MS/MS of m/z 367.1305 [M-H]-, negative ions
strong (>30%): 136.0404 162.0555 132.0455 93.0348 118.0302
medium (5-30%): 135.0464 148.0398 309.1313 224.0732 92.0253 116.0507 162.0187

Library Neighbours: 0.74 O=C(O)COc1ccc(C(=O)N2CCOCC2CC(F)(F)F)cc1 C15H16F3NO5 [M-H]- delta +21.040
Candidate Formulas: C20H20N2O5 (+1.5 ppm), C18H25O6P (-3.0 ppm), C19H23F2O3P (+6.8 ppm); 104 CHNOPSFCl formulas within 10 ppm
Formula: C20H20N2O5
Precursor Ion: C20H19N2O5-
Fragments: 162.0555 C9H8NO2-, 136.0404 C7H6NO2-, 132.0455 C8H6NO-, 118.0302 C7H4NO-, 93.0348 C6H5O-
Smiles: O=C(O)COc1cccc(C(=O)N2CCNC(=O)CC2c2ccccc2)c1
Instrument: Bruker timsTOF Pro 2
Collision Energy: 60 eV
Ccs: 184.6
